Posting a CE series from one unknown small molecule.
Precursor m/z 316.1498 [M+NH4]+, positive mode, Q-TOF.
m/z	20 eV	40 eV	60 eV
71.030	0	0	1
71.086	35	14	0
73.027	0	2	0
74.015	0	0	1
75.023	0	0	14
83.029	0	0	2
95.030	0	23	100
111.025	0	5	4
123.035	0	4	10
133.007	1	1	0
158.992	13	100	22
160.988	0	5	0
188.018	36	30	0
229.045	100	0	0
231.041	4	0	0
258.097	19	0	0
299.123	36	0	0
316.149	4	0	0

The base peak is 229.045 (C9H10FN2O2S+) when the collision energy is low and 95.030 (C6H4F+) when it is high.
Q: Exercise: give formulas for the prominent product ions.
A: 299.123 C14H20FN2O2S+, 258.097 C12H17FNO2S+, 229.045 C9H10FN2O2S+, 188.018 C7H7FNO2S+, 158.992 C6H4FO2S+, 95.030 C6H4F+, 75.023 C6H3+, 71.086 C5H11+
Q: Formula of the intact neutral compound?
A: C14H19FN2O2S
Q: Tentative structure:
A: CC(C)(C)CN(CCC#N)S(=O)(=O)c1ccccc1F
Q: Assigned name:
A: N-(2-cyanoethyl)-N-(2,2-dimethylpropyl)-2-fluorobenzene-1-sulfonamide
